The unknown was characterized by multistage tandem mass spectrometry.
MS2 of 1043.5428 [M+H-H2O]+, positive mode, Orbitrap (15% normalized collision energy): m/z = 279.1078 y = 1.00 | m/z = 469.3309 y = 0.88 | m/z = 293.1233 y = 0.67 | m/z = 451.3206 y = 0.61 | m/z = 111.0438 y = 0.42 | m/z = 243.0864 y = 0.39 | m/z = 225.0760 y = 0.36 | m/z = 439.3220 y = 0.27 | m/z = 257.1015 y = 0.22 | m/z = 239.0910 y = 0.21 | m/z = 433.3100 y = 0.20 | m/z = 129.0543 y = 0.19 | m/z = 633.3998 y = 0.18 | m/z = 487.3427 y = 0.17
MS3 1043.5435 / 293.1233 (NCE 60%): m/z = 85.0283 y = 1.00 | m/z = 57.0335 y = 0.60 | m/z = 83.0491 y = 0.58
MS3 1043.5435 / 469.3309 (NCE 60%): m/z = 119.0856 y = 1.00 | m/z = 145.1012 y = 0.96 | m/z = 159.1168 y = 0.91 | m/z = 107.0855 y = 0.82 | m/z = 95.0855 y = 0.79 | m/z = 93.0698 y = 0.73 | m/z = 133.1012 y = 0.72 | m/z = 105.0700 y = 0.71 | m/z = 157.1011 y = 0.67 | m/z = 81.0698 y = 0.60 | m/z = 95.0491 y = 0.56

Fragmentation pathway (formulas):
C52H83O21+, minus C40H62O13 gives C12H21O8+
C52H83O21+, minus C22H38O17 gives C30H45O4+
Formula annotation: C52H84O22
Tentative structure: CC1OC(OC2C(O)COC(OC3C(C)OC(OC4C(OC(=O)C56CCC(C)(C)CC5C5=CCC7C8(C)CC(O)C(O)C(C)(CO)C8C(O)CC7(C)C5(C)CC6)OCC(O)C4O)C(O)C3O)C2O)C(O)C(O)C1O
